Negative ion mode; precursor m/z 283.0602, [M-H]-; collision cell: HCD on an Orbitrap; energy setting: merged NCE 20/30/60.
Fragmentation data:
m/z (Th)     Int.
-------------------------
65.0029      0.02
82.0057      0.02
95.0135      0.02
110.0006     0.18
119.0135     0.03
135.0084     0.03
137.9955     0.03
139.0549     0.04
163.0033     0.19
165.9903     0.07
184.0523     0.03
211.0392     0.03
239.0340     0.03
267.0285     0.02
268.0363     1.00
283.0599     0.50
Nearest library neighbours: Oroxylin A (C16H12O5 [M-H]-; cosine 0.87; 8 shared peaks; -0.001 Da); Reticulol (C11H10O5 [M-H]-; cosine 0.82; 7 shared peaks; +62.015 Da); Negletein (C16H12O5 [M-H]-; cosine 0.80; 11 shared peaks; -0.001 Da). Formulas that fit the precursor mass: C9H9FN6O4 (+1.9 ppm), C6H14Cl2N8O (+2.5 ppm), C16H12O5 (-3.5 ppm), C5H13F4N4O3P (+4.7 ppm); 23 CHNOPSFCl formulas within 5 ppm. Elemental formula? C16H12O5. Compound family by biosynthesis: Shikimates and Phenylpropanoids > Flavonoids. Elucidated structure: COc1c(O)cc(O)c2c(=O)cc(-c3ccccc3)oc12. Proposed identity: Wogonin. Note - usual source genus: Scutellaria.
